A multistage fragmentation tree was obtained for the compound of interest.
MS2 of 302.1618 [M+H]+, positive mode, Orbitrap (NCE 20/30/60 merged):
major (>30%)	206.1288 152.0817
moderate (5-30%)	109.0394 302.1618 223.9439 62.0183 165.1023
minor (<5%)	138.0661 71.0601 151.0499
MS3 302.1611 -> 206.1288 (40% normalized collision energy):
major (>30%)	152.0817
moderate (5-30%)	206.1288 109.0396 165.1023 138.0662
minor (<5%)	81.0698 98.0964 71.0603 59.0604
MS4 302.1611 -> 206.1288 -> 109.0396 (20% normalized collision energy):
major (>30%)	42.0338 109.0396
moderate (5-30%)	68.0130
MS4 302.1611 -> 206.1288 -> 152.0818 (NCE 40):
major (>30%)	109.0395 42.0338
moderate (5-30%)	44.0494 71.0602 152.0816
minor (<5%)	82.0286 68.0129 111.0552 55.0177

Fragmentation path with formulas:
C15H20N5O2+ -(C4H4N2O)-> C11H16N3O+ -(C6H11N)-> C5H5N2O+
C15H20N5O2+ -(C4H4N2O)-> C11H16N3O+ -(C4H6)-> C7H10N3O+
Provide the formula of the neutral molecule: C15H19N5O2. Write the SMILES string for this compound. Cn1cnc(N2CCCC(COc3ncccn3)C2)cc1=O.
